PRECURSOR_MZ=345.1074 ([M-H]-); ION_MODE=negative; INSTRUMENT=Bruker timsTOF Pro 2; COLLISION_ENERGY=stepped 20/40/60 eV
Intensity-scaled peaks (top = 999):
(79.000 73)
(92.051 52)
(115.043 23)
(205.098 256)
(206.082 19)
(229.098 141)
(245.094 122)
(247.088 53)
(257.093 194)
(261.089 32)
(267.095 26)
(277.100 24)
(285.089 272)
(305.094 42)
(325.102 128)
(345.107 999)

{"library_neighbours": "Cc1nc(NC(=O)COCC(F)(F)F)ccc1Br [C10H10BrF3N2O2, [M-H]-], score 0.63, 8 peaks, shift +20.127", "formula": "C15H17F3N2O4", "smiles": "O=C(COCC(F)(F)F)Nc1ccc(C(=O)N2CCOCC2)cc1", "name": "N-[4-(morpholine-4-carbonyl)phenyl]-2-(2,2,2-trifluoroethoxy)acetamide"}
